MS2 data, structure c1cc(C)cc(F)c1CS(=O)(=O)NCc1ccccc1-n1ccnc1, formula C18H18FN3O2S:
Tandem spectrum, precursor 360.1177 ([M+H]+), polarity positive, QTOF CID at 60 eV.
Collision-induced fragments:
77.0394=159,103.0548=292,123.0613=917,130.0661=153,145.0769=123,155.0614=148,157.0767=211,172.0879=1000
CCS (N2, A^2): 179.3
